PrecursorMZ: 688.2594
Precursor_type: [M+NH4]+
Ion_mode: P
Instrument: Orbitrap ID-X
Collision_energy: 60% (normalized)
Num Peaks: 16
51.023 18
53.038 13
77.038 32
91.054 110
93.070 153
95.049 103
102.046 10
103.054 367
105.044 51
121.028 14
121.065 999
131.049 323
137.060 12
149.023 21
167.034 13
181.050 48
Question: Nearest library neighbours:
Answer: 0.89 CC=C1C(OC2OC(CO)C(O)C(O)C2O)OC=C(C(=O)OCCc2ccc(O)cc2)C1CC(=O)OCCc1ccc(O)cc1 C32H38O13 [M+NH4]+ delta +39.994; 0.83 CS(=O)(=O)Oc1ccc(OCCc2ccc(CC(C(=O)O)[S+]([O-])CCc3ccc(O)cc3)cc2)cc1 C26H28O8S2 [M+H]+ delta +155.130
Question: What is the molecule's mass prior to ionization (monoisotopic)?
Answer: 670.2262
Question: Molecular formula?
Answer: C34H38O14
Question: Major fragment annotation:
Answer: 131.049 C9H7O+; 121.065 C8H9O+; 103.054 C8H7+
Question: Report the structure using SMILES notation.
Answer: COC(=O)C1=COC(OC2OC(CO)C(O)C(O)C2O)C(=CCOC(=O)C=Cc2ccccc2)C1CC(=O)OCCc1ccc(O)cc1
